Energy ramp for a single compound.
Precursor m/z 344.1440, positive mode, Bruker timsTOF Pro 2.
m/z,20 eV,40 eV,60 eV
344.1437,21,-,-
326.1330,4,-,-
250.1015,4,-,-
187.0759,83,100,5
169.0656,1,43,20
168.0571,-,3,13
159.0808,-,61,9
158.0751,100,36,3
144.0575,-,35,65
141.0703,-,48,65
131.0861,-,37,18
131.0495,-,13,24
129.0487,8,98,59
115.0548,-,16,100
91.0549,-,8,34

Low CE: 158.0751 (C6H12N3S+) most intense. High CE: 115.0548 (C9H7+) most intense.
Question: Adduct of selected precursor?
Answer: [M+H]+
Question: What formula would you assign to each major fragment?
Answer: 187.0759 C12H11O2+, 169.0656 C12H9O+, 159.0808 C11H11O+, 158.0751 C6H12N3S+, 141.0703 C11H9+, 131.0861 C10H11+, 131.0495 C9H7O+, 129.0487 C5H9N2S+
Question: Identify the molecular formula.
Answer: C18H21N3O2S
Question: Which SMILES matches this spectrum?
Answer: CC(C)c1nnc(CNC(=O)C2CC23CCOc2ccccc23)s1
